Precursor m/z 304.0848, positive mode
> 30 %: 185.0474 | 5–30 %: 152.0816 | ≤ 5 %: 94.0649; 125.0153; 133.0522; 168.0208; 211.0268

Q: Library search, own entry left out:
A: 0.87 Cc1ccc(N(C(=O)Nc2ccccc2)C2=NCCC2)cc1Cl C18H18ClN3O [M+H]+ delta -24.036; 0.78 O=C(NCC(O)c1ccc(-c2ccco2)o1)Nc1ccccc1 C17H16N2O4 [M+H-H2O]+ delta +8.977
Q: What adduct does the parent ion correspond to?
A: [M+H]+
Q: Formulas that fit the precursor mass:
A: C15H14ClN3O2 (+0.2 ppm), C10H19F2NO3S2 (+0.3 ppm), C10H11F2N5O4 (-1.3 ppm), C10H14ClF4N3O (+4.5 ppm); 21 CHNOPSFCl formulas within 5 ppm
Q: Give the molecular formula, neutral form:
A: C15H14ClN3O2
Q: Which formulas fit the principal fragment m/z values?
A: 185.0474 C8H10ClN2O+, 152.0816 C7H10N3O+, 94.0649 C6H8N+
Q: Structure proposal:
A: O=C(Cc1ccccc1Cl)NNC(=O)Nc1ccccc1
Q: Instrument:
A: Orbitrap ID-X
Q: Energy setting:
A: NCE 20
